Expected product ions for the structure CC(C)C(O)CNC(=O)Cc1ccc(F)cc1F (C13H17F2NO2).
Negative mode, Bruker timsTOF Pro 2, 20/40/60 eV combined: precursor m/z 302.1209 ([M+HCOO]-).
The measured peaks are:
236.1090 / 100 "C13H15FNO2-" | 164.0510 / 24 | 150.0355 / 12 "C8H5FNO-" | 149.0282 / 14 "C8H4FNO-" | 134.0416 / 20 "C8H5FN-" | 127.0368 / 14 "C7H5F2-"
Ion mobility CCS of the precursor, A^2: 167.2
